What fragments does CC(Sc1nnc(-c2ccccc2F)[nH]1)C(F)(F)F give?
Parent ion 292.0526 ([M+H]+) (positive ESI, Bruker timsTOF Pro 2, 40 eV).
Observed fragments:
292.053 3
272.047 4
252.041 4
232.035 5
195.027 100
188.063 2
179.008 3
149.018 4
138.060 11
137.051 10
136.044 14
122.041 79
121.033 6
102.034 5
73.994 6
